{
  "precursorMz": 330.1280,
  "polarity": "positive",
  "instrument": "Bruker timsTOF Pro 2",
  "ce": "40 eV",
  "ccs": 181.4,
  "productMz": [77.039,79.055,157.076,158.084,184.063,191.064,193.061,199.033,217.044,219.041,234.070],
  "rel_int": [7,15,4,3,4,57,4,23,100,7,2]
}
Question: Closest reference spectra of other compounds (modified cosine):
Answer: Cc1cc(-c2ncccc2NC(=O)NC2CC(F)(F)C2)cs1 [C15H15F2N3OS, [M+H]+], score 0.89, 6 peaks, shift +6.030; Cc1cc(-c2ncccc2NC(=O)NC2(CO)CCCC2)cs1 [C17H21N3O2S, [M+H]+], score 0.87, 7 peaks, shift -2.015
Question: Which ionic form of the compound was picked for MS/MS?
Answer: [M+H]+
Question: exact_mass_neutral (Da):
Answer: 329.1198
Question: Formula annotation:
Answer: C17H19N3O2S
Question: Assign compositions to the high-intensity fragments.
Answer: 217.044 C11H9N2OS+; 199.033 C11H7N2S+; 191.064 C10H11N2S+
Question: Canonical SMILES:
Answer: N(C(=O)Nc1cccnc1-c1csc(C)c1)C1C=CC(CO)C1
